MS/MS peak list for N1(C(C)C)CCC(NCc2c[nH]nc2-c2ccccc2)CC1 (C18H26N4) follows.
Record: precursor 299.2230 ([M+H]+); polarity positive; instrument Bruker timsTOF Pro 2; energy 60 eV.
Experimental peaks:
m/z	abundance	ion
77.039	30	C6H5+
84.081	33	C5H10N+
103.055	69
116.050	23
117.058	20
126.129	36	C8H16N+
128.051	13	C9H6N+
130.066	100
140.050	78	C10H6N+
142.054	15	C9H6N2+
155.060	8	C10H7N2+
156.069	11	C10H8N2+
157.077	37	C10H9N2+
Collision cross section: 167.9
